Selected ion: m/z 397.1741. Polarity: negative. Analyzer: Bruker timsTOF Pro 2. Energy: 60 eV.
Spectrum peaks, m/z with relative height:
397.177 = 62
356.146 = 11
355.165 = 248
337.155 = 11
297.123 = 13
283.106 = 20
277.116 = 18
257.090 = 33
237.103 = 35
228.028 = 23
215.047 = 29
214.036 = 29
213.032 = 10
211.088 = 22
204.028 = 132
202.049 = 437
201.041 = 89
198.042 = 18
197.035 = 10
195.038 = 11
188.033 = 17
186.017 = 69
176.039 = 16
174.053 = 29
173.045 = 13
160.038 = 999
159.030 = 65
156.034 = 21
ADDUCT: [M-H]-
FORMULA: C20H25F3N2O3
SMILES: CC(=O)Nc1cc(C(=O)N2CC(C)(C)OC3(CCCC3)C2)cc(C(F)(F)F)c1
